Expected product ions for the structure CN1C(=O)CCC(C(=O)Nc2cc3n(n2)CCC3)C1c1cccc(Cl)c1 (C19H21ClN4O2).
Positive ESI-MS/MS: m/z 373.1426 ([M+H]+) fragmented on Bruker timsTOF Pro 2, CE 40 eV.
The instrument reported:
#Product m/z	Height
150.0670	100
154.0427	91
124.0875	53
177.0110	43
246.0801	40
151.0317	39
220.1086	34
191.0261	33
219.0212	20
192.1140	16
122.0355	15
178.0982	15
160.0878	12
263.1060	11
298.0747	11
125.0161	10
Collision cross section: 191.2
